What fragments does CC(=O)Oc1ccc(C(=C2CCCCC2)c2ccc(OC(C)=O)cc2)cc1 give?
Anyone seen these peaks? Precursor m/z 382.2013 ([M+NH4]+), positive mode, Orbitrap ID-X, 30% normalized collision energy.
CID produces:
# peak_mz,norm. int.,Annotation
187.1115,100,C13H15O+
229.1221,12,C15H17O2+
107.0489,5,C7H7O+
241.0857,4,
199.0753,3,C13H11O2+
145.0645,2,C10H9O+
